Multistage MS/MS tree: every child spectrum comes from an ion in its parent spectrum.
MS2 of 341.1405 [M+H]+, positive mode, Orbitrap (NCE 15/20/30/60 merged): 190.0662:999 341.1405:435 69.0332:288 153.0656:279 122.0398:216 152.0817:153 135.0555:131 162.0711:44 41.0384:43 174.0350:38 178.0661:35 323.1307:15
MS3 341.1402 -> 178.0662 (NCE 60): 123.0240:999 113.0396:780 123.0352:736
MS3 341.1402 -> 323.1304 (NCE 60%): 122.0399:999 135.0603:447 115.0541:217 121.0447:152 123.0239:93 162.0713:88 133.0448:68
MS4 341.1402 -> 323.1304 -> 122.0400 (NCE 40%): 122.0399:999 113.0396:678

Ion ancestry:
C18H18FN4O2+ -(C8H9N3O)-> C10H9FNO+
C18H18FN4O2+ -(H2O)-> C18H16FN4O+
Top-ranked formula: C18H17FN4O2. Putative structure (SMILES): c1cc(F)ccc1-c1nc(CCNC(=O)c2n[nH]c3c2CCC3)co1.
